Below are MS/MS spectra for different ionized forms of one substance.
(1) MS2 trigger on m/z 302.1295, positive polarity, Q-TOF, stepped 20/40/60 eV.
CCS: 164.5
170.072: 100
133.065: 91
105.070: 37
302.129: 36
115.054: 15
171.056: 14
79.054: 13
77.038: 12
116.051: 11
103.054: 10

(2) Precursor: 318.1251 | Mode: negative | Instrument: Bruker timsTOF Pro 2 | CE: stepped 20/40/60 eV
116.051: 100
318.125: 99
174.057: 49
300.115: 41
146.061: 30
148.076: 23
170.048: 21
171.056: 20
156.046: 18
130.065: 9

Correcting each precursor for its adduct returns 319.1328 from 302.1295 as [M+H-H2O]+; 319.1324 from 318.1251 as [M-H]-.
{"formula": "C19H17N3O2", "fragments": "from the [M-H]- precursor, 300.115 C19H14N3O-; 174.057 C10H8NO2-; 148.076 C9H10NO-; 146.061 C9H8NO-; 116.051 C8H6N-", "smiles": "O=C(NC1c2ccccc2CC1O)c1ccccc1-n1cccn1", "name": "N-[(1R,2S)-2-hydroxy-2,3-dihydro-1H-inden-1-yl]-2-(1H-pyrazol-1-yl)benzamide"}
